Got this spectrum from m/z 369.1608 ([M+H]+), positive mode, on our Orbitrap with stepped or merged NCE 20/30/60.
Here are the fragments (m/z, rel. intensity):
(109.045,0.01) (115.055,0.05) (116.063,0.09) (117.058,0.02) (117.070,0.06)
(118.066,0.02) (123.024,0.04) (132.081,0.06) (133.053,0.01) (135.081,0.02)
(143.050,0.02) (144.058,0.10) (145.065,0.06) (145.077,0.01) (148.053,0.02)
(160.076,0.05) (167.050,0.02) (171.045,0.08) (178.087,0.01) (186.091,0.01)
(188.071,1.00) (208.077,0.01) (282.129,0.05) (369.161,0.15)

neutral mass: 368.1536
formula: C21H21FN2O3
precursor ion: C21H22FN2O3+
fragments: 188.071 C11H10NO2+, 117.070 C9H9+, 116.063 C9H8+
smiles: c1cc(F)ccc1C1CN(C(=O)c2ccc3c(c2)CCCC(=O)N3)CCO1
name: 7-[2-(4-fluorophenyl)morpholine-4-carbonyl]-2,3,4,5-tetrahydro-1H-1-benzazepin-2-one
